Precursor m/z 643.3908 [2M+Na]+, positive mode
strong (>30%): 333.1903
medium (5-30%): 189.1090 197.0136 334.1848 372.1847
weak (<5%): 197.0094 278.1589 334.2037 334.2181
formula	C15H26N4O3
groups	amide
smiles	CC(OC1CCCCCC1)C(=O)NCCCc1nc(=O)[nH][nH]1
instrument	Bruker timsTOF Pro 2
collision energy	60 eV
ccs	253.0
